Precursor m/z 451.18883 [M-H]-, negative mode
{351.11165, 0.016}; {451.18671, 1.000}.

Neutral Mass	452.1961
Candidate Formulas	C26H24N6O2 (+0.1 ppm), C24H33ClO6 (-1.0 ppm), C18H33F4O6P (+2.3 ppm), C17H31Cl2FN8O (-4.6 ppm); 106 CHNOPSFCl formulas within 5 ppm
Formula	C26H24N6O2
Smiles	CC(C)NC(=O)COc1cccc(-c2nc(Nc3ccc4[nH]ncc4c3)c3ccccc3n2)c1
Instrument	Orbitrap ID-X
Collision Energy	20% (normalized)
